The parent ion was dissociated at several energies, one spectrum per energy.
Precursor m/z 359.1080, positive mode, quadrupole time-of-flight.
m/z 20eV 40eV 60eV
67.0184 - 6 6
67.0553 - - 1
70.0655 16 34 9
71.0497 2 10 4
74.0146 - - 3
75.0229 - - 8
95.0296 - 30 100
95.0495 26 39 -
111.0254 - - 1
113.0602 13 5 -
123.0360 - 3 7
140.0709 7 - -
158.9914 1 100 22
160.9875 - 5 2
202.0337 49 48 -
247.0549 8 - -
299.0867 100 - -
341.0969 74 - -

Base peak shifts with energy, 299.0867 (C13H16FN2O3S+) first, then 95.0296 (C6H4F+) at the top of the ramp.
ADDUCT: [M+H]+
FRAGMENTS: 341.0969 C15H18FN2O4S+, 299.0867 C13H16FN2O3S+, 202.0337 C8H9FNO2S+, 158.9914 C6H4FO2S+, 113.0602 C6H9O2+, 95.0495 C6H7O+, 95.0296 C6H4F+, 71.0497 C4H7O+
FORMULA: C15H19FN2O5S
SMILES: c1(F)ccc(S(=O)(=O)NC(C)C(=O)NC2(CC(=O)O)CCC2)cc1
NAME: 2-{1-[2-(4-fluorobenzenesulfonamido)propanamido]cyclobutyl}acetic acid
